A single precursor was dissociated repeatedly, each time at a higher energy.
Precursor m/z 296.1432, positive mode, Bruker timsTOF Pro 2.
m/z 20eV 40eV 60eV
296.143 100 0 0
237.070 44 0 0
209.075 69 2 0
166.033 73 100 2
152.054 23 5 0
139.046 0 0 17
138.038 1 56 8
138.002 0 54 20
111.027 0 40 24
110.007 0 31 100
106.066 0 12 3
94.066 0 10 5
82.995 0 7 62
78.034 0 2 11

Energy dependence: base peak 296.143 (C14H22N3O2S+) at low CE -> 110.007 (C5H4NS+) at high CE.
{"adduct": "[M+H]+", "fragments": "237.070 C11H13N2O2S+; 209.075 C10H13N2OS+; 166.033 C8H8NOS+; 139.046 C7H9NS+; 138.038 C7H8NS+; 138.002 C6H4NOS+; 110.007 C5H4NS+; 78.034 C5H4N+", "formula": "C14H21N3O2S", "smiles": "CCCNC(=O)CN(C)C(=O)c1ccnc(SCC)c1"}
